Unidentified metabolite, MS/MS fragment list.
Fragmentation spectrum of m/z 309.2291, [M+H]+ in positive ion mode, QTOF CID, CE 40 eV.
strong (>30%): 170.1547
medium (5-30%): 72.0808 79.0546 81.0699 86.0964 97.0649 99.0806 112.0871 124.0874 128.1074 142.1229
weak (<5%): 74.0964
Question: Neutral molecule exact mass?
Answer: 308.2212
Question: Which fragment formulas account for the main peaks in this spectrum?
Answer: 170.1547 C10H20NO+; 142.1229 C8H16NO+; 112.0871 C5H10N3+; 86.0964 C5H12N+; 81.0699 C6H9+
Question: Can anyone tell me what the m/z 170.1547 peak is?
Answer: C10H20NO+
Question: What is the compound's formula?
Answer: C16H28N4O2
Question: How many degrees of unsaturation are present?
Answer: 5
Question: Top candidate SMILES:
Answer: CCCN(CC(=O)Nc1c(C)n[nH]c1C)CC1CCCCO1
